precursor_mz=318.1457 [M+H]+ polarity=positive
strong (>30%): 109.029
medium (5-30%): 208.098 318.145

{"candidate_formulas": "C9H25ClN5O3P (+0.2 ppm), C16H19N3O4 (+2.7 ppm), C17H20FN3S (+7.0 ppm); 41 CHNOPSFCl formulas within 10 ppm", "formula": "C16H19N3O4", "fragments": "208.098 C11H14NO3+, 109.029 C6H5O2+", "smiles": "C1CC1c1noc(C2C(C)OCCN2C(=O)c2coc(C)c2)n1", "name": "(2R,3S)-3-(3-cyclopropyl-1,2,4-oxadiazol-5-yl)-2-methyl-4-(5-methylfuran-3-carbonyl)morpholine", "instrument": "Bruker timsTOF Pro 2", "collision_energy": "20 eV", "ccs": "173.8"}
